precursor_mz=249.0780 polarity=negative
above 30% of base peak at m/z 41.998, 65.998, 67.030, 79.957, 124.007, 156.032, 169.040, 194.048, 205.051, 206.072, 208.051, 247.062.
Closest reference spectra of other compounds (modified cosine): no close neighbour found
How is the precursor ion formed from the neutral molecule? [M-H]-
Monoisotopic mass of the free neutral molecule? 250.0855
Which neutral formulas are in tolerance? C14H10N4O (-0.7 ppm), C8H15ClF4N2 (-2.8 ppm), C9H10F4N4 (+4.5 ppm); 8 CHNOPSFCl formulas within 5 ppm
What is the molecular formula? C14H10N4O
Functional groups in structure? nitrile; pyridine; imidazole
Structure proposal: Cc1[nH]c(=O)c(C#N)cc1-c1ccc2nccn2c1
Proposed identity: Olprinone
MS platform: Orbitrap ID-X
Collision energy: 60% (normalized)
